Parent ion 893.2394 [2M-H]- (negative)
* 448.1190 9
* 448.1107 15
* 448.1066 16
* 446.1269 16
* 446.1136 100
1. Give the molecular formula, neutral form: C21H23Cl2N5O2
2. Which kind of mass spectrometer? Bruker timsTOF Pro 2
3. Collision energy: 20 eV
4. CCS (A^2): 284.6
